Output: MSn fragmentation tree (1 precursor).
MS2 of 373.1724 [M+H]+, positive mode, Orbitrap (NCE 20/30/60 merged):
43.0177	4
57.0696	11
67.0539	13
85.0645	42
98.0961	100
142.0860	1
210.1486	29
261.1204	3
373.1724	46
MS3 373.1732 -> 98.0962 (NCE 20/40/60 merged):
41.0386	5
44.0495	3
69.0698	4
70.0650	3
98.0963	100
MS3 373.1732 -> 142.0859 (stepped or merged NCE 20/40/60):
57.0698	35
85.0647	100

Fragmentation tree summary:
C18H24F3N2O3+ -(C12H12F3NO3)-> C6H12N+
C18H24F3N2O3+ -(C11H12F3NO)-> C7H12NO2+
{"formula": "C18H23F3N2O3", "smiles": "O=C(C1CCCCO1)N1CCC(COc2cccc(C(F)(F)F)n2)CC1"}
